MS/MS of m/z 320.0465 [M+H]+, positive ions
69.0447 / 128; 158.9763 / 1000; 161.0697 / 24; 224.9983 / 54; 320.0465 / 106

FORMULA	C14H11Cl2N5
FRAGMENTS	158.9763 C7H5Cl2+, 69.0447 C3H5N2+
SMILES	Clc1ccc(CNc2cc(-n3ccnc3)ncn2)c(Cl)c1
INSTRUMENT	Orbitrap ID-X
COLLISION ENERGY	NCE 45
